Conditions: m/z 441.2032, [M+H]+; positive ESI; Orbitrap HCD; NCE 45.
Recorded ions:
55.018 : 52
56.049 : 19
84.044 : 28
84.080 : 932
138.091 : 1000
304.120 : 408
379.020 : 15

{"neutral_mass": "440.1961", "diagnostic_ions": "84.080 = tetrahydropyridinium (piperidine type)", "formula": "C25H24N6O2", "rdbe": "17", "name": "Ibrutinib", "smiles": "C=CC(=O)N1CCCC(n2nc(-c3ccc(Oc4ccccc4)cc3)c3c(N)ncnc32)C1"}
